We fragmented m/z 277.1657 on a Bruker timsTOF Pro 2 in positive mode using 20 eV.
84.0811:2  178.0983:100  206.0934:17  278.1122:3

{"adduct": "[M+H]+", "neutral_mass": "276.1586", "candidate_formulas": "C14H20N4O2 (-0.7 ppm), C14H28OS2 (+1.0 ppm), C13H24O6 (+4.1 ppm), C12H25N2O3P (-6.7 ppm), C10H16N10 (+9.0 ppm); 11 CHNOPSFCl formulas within 10 ppm", "formula": "C14H20N4O2", "smiles": "O=C(NC1(C(=O)NCC2CC2)CCCC1)c1cc[nH]n1"}
